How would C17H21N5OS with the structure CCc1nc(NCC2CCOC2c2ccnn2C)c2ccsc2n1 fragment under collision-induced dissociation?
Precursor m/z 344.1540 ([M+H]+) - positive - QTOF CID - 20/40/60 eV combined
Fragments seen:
110.0064 : 11.2 | 137.0174 : 9.8 [C6H5N2S+] | 153.1029 : 36.3 [C8H13N2O+] | 163.0330 : 16.5 [C8H7N2S+] | 165.1029 : 5.9 [C9H13N2O+] | 192.0596 : 100.0 [C9H10N3S+] | 194.0564 : 6.1 | 344.1548 : 41.0 [C17H22N5OS+]
Ion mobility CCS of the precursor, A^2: 181.6
